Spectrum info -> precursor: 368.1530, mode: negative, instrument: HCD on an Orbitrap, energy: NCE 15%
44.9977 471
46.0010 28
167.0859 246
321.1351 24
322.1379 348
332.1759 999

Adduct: [M+Cl]-
Formula: C21H23N3O
Smiles: Cc1cc(NC(=O)C(c2ccccc2)c2ccccc2)n(C(C)C)n1
